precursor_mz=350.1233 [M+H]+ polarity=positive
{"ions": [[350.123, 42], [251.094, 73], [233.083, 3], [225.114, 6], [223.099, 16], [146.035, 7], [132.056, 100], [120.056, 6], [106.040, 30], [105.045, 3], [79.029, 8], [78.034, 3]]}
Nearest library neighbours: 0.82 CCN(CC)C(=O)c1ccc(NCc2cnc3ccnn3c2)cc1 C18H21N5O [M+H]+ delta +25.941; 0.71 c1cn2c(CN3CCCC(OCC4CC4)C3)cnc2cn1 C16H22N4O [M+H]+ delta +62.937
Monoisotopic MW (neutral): 349.1150
Molecular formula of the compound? C16H14F3N5O
Notes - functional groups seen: amide; aniline nitrogen; benzene ring; imidazole; pyrimidine; trifluoromethyl
Which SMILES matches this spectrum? O=C(NCC(F)(F)F)c1ccccc1NCc1cn2cccnc2n1
Which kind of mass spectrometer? Bruker timsTOF Pro 2
Which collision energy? 20/40/60 eV combined
CCS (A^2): 176.2
